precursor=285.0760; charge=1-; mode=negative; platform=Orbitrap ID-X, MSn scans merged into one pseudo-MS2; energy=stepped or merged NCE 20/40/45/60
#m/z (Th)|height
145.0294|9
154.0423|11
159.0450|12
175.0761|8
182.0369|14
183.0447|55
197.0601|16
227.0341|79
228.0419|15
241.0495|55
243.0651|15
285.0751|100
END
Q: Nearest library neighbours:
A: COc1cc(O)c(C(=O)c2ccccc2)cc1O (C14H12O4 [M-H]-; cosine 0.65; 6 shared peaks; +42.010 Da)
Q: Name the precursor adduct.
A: [M-H]-
Q: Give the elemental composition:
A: C16H14O5
Q: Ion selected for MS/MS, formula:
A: C16H13O5-
Q: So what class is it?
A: Neoflavonoids / Neoflavans
Q: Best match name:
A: (4R)-5,7-dihydroxy-4-(4-methoxyphenyl)-3,4-dihydro-2H-1-benzopyran-2-one
Q: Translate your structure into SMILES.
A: COc1ccc(C2CC(=O)Oc3cc(O)cc(O)c32)cc1
Q: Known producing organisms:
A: Persicaria perfoliata
